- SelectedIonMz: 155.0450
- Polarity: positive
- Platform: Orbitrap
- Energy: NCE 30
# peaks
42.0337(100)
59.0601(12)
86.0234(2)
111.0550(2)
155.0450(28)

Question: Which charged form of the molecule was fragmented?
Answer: [M+H]+
Question: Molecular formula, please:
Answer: C6H6N2O3
Question: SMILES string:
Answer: Cn1cnc(C(=O)O)cc1=O
